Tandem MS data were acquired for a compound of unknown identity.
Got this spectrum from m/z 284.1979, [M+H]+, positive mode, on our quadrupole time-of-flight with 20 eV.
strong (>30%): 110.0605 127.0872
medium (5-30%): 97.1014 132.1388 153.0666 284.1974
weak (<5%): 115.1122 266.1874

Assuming [M+H]+, what neutral mass results? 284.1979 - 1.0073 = 283.1906 Da.
A 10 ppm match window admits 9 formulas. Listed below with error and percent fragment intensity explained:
C11H26FN3O4 -0.4 ppm, 8%
C14H25N3O3 +3.6 ppm, 100%
C9H26ClN7O +6.7 ppm, 8%
C8H26N7O2P +7.3 ppm, 10%
C9H23F2N7O -9.2 ppm, 10%
Assigned: C14H25N3O3; ppm error +3.6; rings + double bonds 4.
Assigned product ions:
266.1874 C14H24N3O2+, loss of water (H2O)
153.0666 C7H9N2O2+, loss of C7H17NO
132.1388 C7H18NO+, loss of C7H8N2O2
127.0872 C6H11N2O+, loss of C8H15NO2
110.0605 C6H8NO+, loss of C8H18N2O2
97.1014 C7H13+, loss of C7H13N3O3
Give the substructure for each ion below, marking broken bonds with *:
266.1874 *CCC(NC(=O)NCc1nc(C)c(C)o1)C(C)(C)C
153.0666 *C(=O)NCc1nc(C)c(C)o1
132.1388 *NC(CCO)C(C)(C)C
127.0872 *NCc1nc(C)c(C)o1
Thus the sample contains 1-[(4,5-dimethyl-1,3-oxazol-2-yl)methyl]-3-(1-hydroxy-4,4-dimethylpentan-3-yl)urea (C14H25N3O3), drawn as Cc1nc(CNC(=O)NC(CCO)C(C)(C)C)oc1C.
